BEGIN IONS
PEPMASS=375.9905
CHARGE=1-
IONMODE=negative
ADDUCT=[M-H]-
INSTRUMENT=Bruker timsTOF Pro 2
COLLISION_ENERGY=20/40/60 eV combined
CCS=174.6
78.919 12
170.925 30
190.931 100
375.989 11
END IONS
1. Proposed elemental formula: C16H10BrF2N3O
2. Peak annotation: 190.931 C6H2BrF2-; 170.925 C6HBrF-; 78.919 Br-
3. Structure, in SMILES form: O=C(Nc1ccnn1-c1ccccc1)c1c(F)cc(Br)cc1F
4. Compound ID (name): 4-bromo-2,6-difluoro-N-(1-phenyl-1H-pyrazol-5-yl)benzamide
